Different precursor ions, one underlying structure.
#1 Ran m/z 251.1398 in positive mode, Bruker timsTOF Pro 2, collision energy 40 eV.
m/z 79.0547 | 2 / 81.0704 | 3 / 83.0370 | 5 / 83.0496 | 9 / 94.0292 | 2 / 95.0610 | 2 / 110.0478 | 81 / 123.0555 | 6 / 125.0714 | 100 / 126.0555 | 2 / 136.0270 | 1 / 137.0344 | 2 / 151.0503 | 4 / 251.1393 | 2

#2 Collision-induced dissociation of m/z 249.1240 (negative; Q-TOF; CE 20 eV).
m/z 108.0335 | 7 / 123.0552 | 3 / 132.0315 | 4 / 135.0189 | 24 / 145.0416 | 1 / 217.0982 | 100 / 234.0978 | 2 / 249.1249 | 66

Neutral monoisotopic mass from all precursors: 250.1325 from 251.1398 as [M+H]+, 250.1313 from 249.1240 as [M-H]-.
FORMULA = C13H18N2O3
FRAGMENTS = from the [M+H]+ precursor, 125.0714 C6H9N2O+, 123.0555 C6H7N2O+, 110.0478 C5H6N2O+, 83.0496 C5H7O+, 83.0370 C4H5NO+
SMILES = COc1ccncc1NC(=O)CCC1CCOC1
